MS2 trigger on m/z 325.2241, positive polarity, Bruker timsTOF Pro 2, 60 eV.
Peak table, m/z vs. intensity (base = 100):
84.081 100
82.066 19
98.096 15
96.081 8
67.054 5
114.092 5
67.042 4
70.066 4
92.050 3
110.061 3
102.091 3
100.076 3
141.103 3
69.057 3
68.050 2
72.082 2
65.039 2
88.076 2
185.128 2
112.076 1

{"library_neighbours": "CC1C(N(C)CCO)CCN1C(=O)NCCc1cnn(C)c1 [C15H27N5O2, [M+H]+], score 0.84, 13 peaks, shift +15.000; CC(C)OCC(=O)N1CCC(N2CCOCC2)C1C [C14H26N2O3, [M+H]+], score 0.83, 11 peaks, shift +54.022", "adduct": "[M+H]+", "neutral_mass": "324.2161", "candidate_formulas": "C16H28N4O3 (+2.1 ppm), C14H33N2O4P (-3.0 ppm), C15H33ClN2O3 (-3.5 ppm), C11H26F2N8O (-9.1 ppm); 16 CHNOPSFCl formulas within 10 ppm", "formula": "C16H28N4O3", "precursor_ion": "C16H29N4O3+", "smiles": "CN(CCO)C1CCN(C(=O)Nc2c(C)noc2C(C)C)C1C"}
